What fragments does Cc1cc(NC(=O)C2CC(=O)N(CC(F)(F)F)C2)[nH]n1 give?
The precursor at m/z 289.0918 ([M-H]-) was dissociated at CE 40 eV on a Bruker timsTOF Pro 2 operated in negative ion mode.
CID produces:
96.0572 (100) C4H6N3-
122.0361 (87) C5H4N3O-
150.0675 (43) C7H8N3O-
152.0157 (31) C7H3FNO2-
164.0831 (20) C8H10N3O-
172.0219 (73) C7H4F2NO2-
178.0626 (65) C8H8N3O2-
192.0283 (20) C7H5F3NO2-
